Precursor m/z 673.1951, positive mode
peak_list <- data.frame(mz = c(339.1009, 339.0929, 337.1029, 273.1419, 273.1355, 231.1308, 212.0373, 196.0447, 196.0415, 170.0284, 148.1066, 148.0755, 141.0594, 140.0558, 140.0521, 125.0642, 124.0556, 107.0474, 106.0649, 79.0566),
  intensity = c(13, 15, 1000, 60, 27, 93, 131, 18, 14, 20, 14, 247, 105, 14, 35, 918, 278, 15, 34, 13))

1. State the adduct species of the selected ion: [2M+H]+
2. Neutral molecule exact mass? 336.0944
3. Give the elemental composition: C16H17FN2O3S
4. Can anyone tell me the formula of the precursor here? C32H35F2N4O6S2+
5. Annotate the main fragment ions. 148.0755 C9H10NO+; 124.0556 C7H7FN+; 106.0649 C7H8N+
6. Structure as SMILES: c1cc(C)c(F)cc1NS(=O)(=O)c1ccc(C)c(NC(C)=O)c1
7. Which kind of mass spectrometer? Bruker timsTOF Pro 2
8. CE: 20/40/60 eV combined
9. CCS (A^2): 244.8
